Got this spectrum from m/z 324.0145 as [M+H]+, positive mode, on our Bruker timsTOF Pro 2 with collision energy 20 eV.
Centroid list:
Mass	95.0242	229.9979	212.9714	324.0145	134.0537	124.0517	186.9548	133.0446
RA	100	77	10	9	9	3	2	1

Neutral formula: C13H11BrFN3O. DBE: 9. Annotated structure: O=C(NC1CC1c1ccc(Br)c(F)c1)c1cn[nH]c1.
